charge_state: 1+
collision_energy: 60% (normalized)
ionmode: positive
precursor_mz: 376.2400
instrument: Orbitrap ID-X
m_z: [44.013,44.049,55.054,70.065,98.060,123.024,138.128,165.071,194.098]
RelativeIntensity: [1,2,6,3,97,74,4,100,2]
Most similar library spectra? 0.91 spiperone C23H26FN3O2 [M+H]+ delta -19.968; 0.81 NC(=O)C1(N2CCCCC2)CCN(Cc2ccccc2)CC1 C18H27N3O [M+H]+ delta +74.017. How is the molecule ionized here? [M+H]+. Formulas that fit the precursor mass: C23H34ClNO (-0.4 ppm), C21H30FN3O2 (+1.4 ppm), C18H34ClF4N (+3.0 ppm), C24H29N3O (+4.4 ppm), C21H33N3OS (-4.6 ppm); 19 CHNOPSFCl formulas within 5 ppm. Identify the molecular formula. C21H30FN3O2. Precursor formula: C21H31FN3O2+. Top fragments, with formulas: 165.071 C10H10FO+; 138.128 C9H16N+; 123.024 C7H4FO+; 98.060 C5H8NO+; 55.054 C4H7+. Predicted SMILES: NC(=O)C1(N2CCCCC2)CCN(CCCC(=O)c2ccc(F)cc2)CC1. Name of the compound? Pipamperone.
